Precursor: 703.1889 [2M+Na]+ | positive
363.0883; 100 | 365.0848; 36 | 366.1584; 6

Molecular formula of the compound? C16H18ClFN2O3
Label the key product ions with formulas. 363.0883 C16H18ClFN2NaO3+
MS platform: Bruker timsTOF Pro 2
Which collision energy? 20 eV
Collision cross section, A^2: 250.6
